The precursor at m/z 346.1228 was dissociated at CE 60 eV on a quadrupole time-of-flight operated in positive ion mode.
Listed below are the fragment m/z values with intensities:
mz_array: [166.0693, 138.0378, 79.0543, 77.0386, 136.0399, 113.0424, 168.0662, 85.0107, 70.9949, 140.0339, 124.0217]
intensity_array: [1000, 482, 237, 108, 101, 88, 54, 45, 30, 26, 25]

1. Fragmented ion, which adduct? [M+H]+
2. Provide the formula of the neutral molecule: C17H19N3O3S
3. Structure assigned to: methyl 6-{[2-(4,5,6,7-tetrahydro-1,3-benzothiazol-2-yl)ethyl]carbamoyl}pyridine-3-carboxylate
4. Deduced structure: COC(=O)c1ccc(C(=O)NCCc2nc3c(s2)CCCC3)nc1
